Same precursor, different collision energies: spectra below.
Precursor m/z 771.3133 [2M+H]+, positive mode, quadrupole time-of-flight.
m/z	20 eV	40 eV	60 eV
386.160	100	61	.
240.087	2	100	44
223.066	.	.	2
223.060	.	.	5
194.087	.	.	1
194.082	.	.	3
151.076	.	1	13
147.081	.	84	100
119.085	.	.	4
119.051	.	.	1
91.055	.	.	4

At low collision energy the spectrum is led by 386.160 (C21H24NO6+); at high energy, 147.081 (C10H11O+) takes over.
{"fragments": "386.160 C21H24NO6+; 240.087 C11H14NO5+; 151.076 C9H11O2+; 147.081 C10H11O+", "formula": "C21H23NO6", "name": "2-{2-ethoxy-4-[(2,3,4,5-tetrahydro-1-benzoxepin-5-yl)carbamoyl]phenoxy}acetic acid", "smiles": "CCOc1cc(C(=O)NC2CCCOc3ccccc32)ccc1OCC(=O)O"}
